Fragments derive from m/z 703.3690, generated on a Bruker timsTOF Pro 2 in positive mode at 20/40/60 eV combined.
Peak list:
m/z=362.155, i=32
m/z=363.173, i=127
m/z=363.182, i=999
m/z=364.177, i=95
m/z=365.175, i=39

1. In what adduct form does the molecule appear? [2M+Na]+
2. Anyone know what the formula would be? C19H24N4O2
